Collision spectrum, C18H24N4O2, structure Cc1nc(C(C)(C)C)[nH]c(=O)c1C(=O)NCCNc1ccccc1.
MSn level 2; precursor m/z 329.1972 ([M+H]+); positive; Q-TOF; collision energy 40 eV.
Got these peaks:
TALL [> 30 %]: [192.1140; 193.0980; 236.1403]
MEDIUM [5–30 %]: [112.0397; 120.0815; 125.1079; 153.0666]
